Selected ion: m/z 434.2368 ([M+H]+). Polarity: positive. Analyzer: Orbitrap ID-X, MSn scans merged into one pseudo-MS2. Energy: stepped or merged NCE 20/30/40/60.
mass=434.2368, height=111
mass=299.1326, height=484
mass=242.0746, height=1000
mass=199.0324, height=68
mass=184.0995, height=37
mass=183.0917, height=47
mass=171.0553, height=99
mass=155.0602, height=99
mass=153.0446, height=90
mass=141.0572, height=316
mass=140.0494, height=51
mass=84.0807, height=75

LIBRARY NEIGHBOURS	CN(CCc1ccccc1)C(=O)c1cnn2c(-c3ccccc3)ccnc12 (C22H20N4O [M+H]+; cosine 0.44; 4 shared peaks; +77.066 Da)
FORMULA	C25H31N5S
FRAGMENTS	299.1326 C16H19N4S+; 242.0746 C13H12N3S+; 199.0324 C11H7N2S+; 155.0602 C10H7N2+; 153.0446 C10H5N2+; 141.0572 C10H7N+; 140.0494 C10H6N+; 84.0807 C5H10N+
SMILES	Cc1cccc(CCNC(=S)Nc2ccc3nc(N4CCN(C)CC4)cc(C)c3c2)c1
NAME	3-[4-METHYL-2-(4-METHYLPIPERAZIN-1-YL)QUINOLIN-6-YL]-1-[2-(3-METHYLPHENYL)ETHYL]THIOUREA
